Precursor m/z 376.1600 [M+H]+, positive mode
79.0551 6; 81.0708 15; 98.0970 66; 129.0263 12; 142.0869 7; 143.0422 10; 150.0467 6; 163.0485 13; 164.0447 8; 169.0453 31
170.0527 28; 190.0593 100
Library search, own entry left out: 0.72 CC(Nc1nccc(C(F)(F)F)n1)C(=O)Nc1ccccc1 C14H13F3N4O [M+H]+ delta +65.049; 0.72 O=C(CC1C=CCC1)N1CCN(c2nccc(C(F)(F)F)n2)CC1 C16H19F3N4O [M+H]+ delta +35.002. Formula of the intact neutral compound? C15H20F3N5O3. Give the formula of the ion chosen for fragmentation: C15H21F3N5O3+. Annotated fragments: 190.0593 C7H7F3N3+; 170.0527 C7H6F2N3+; 129.0263 C5H3F2N2+; 98.0970 C6H12N+; 81.0708 C6H9+. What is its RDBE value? 7. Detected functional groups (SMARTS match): carboxylic acid, urea, piperidine, pyrimidine, trifluoromethyl. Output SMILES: CC1CC(C(=O)O)CN(C(=O)NCCNc2nccc(C(F)(F)F)n2)C1. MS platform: Bruker timsTOF Pro 2. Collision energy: 60 eV. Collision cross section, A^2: 183.8.
